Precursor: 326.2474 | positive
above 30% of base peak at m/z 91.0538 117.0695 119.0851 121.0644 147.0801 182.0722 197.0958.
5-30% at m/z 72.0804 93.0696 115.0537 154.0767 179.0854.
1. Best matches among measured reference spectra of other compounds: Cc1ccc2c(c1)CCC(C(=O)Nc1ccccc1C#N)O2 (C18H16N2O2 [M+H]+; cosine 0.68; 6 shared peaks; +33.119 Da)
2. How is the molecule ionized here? [M+H]+
3. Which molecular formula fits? C22H31NO
4. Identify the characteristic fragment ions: 91.0538 = benzyl/tropylium
5. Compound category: Benzene and substituted derivatives / Diphenylmethanes
6. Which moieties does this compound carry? phenol; tertiary amine; benzene ring
7. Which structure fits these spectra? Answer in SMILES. Cc1ccc(O)c(C(CCN(C(C)C)C(C)C)c2ccccc2)c1
8. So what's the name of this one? tolterodine
9. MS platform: Orbitrap ID-X
10. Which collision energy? NCE 60
